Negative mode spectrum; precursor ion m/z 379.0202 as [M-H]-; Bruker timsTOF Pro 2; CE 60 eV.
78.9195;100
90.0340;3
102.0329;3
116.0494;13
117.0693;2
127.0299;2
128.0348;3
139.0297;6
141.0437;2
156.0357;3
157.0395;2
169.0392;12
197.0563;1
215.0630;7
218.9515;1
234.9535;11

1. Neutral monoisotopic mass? 380.0273
2. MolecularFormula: C18H13BrN4O
3. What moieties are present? amide, nitrile, benzene ring, pyrazole, aryl bromide
4. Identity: N-[1-(2-bromophenyl)-1H-pyrazol-4-yl]-4-cyano-2-methylbenzamide
5. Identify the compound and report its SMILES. Cc1cc(C#N)ccc1C(=O)Nc1cnn(-c2ccccc2Br)c1
